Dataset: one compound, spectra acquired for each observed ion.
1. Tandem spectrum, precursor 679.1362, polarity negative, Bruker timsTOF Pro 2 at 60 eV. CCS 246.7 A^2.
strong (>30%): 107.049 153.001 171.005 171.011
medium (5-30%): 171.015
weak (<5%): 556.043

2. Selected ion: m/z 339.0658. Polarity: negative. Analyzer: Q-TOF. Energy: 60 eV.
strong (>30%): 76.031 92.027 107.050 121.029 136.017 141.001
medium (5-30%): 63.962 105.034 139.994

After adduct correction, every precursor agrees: 340.0717 from 679.1362 as [2M-H]-, 340.0731 from 339.0658 as [M-H]-.
Neutral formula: C14H16N2O6S
Assign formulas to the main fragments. from the [2M-H]- precursor, 171.011 C7H7O3S-, 153.001 C7H5O2S-, 107.049 C7H7O-
Suggested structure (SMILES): CCc1noc(C)c1NS(=O)(=O)c1ccc(OC)c(C(=O)O)c1
